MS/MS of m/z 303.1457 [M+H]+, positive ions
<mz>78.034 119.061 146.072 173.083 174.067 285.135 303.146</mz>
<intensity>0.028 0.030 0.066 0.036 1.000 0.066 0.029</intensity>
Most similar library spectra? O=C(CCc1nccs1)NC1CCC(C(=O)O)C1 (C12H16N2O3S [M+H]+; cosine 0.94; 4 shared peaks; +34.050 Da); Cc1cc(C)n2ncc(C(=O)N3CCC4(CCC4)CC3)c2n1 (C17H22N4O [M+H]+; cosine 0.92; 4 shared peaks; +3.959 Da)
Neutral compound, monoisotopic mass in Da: 302.1379
Give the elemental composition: C15H18N4O3
What's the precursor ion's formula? C15H19N4O3+
Exercise: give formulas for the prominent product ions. 285.135 C15H17N4O2+, 174.067 C9H8N3O+, 146.072 C8H8N3+
Which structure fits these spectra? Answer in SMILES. Cc1cc(C)n2ncc(C(=O)NC3CCCC3C(=O)O)c2n1
Identified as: (1S,2R)-2-{5,7-dimethylpyrazolo[1,5-a]pyrimidine-3-amido}cyclopentane-1-carboxylic acid
Instrument: Bruker timsTOF Pro 2
CE: 20/40/60 eV combined
Collision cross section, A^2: 166.8
